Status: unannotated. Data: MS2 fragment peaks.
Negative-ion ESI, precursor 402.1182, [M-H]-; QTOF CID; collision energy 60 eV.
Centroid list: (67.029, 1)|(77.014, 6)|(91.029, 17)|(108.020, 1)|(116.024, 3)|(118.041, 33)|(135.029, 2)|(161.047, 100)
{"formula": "C19H16F3N5O2", "name": "N7-{1-[3-(trifluoromethyl)phenyl]cyclobutyl}pyrazolo[1,5-a]pyrimidine-3,7-dicarboxamide", "smiles": "NC(=O)c1cnn2c(C(=O)NC3(c4cccc(C(F)(F)F)c4)CCC3)ccnc12"}
